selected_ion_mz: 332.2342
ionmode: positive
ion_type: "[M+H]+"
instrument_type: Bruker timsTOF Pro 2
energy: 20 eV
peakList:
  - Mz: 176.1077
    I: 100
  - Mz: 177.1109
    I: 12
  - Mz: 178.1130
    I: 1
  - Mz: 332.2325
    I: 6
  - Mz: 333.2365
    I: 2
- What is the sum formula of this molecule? C19H29N3O2
- Fragment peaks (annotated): 176.1077 C11H14NO+
- What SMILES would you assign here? c1ccc(N2CCOCC2)c(CNCC2CN(C3CC3)CCO2)c1
